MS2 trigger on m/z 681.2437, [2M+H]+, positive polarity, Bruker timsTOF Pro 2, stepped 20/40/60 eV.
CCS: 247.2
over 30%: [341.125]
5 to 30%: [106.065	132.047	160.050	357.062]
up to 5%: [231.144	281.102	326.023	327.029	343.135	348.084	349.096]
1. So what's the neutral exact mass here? 340.1172
2. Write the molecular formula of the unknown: C17H16N4O4
3. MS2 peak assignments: 341.125 C17H17N4O4+, 160.050 C8H6N3O+, 106.065 C7H8N+
4. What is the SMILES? COC(=O)COc1ccc(NC(=O)c2ccc3c(c2)nnn3C)cc1
5. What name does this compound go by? methyl 2-[4-(1-methyl-1H-1,2,3-benzotriazole-5-amido)phenoxy]acetate
